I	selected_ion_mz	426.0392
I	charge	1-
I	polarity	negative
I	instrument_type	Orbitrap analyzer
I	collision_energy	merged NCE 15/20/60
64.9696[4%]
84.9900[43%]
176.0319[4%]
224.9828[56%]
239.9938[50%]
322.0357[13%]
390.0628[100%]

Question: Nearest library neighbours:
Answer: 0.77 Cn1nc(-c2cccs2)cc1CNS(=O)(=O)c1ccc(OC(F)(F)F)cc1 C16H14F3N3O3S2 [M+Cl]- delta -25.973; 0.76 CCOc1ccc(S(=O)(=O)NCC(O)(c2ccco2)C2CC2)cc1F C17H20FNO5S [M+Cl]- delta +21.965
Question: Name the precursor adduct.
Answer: [M+Cl]-
Question: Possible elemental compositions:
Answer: C16H16F3NO5S (-0.8 ppm), C17H18ClN5S2 (+1.5 ppm), C15H14F4N3O3P (-2.8 ppm), C13H16F2N5O3PS (+4.7 ppm), C13H18ClN5O5S (-4.9 ppm); 88 CHNOPSFCl formulas within 5 ppm
Question: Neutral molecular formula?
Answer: C16H16F3NO5S
Question: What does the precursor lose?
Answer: ClH (hydrogen chloride) to 390.0628
Question: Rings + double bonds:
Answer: 8
Question: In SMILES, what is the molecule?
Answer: O=S(=O)(NCC(O)(c1ccco1)C1CC1)c1ccc(OC(F)(F)F)cc1
